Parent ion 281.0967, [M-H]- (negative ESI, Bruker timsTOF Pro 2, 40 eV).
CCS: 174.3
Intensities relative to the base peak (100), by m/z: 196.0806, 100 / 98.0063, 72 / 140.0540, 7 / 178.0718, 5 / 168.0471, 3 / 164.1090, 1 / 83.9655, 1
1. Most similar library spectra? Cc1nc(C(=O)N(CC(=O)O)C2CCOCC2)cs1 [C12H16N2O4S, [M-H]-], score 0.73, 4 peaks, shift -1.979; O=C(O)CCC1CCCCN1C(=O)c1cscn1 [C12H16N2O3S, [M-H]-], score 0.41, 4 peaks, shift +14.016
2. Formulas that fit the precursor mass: C13H18N2O3S (+0.6 ppm), C12H20ClFO4 (+2.0 ppm), C9H20ClN4O2P (+9.7 ppm); 33 CHNOPSFCl formulas within 10 ppm
3. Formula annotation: C13H18N2O3S
4. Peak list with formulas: 98.0063 C4H4NS-
5. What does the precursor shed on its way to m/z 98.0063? C9H13NO3
6. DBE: 6
7. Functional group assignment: carboxylic acid; amide; piperidine
8. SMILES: Cc1nscc1C(=O)N1CCCCC1CCC(=O)O
